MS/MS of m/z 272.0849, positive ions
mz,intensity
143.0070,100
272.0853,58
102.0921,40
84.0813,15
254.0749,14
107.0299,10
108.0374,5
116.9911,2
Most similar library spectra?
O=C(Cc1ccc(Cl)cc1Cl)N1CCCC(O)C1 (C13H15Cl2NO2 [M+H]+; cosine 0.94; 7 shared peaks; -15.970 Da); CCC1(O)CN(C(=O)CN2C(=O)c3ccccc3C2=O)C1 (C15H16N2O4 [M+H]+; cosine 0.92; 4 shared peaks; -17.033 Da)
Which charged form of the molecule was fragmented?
[M+H]+
Which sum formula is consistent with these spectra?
C13H15ClFNO2
Formula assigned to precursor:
C13H16ClFNO2+
Which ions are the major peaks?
254.0749 C13H14ClFNO+, 143.0070 C7H5ClF+, 108.0374 C7H5F+, 107.0299 C7H4F+, 102.0921 C5H12NO+, 84.0813 C5H10N+
Any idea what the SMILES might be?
O=C(Cc1c(F)cccc1Cl)N1CCCC1CO
Which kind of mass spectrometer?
Bruker timsTOF Pro 2
CE:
20/40/60 eV combined
CCS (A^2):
155.1
